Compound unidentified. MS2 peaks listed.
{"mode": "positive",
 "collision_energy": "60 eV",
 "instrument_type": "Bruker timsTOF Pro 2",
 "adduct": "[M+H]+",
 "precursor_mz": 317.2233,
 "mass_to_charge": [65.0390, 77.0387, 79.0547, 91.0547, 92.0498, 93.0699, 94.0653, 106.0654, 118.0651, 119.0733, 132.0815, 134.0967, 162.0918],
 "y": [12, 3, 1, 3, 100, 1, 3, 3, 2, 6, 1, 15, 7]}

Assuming [M+H]+, what neutral mass results? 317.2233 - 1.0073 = 316.2160 Da.
Filtering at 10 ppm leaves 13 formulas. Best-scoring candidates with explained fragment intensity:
C12H28N8S +0.8 ppm, 94%
C19H28N2O2 +3.0 ppm, 100%
C14H26F2N6 -8.5 ppm, 94%
Formula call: C19H28N2O2 | +3.0 ppm | RDBE 7
Key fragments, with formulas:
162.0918 C10H12NO+, loss of C9H17NO
134.0967 C9H12N+, loss of C10H17NO2
119.0733 C8H9N+, loss of C11H20NO2
92.0498 C6H6N+, loss of C13H23NO2
65.0390 C5H5+, loss of C14H24N2O2
Assigned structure CC(C)Nc1cccc(C(=O)N2CCC3(O)CCCCC3C2)c1; molecular formula C19H28N2O2.
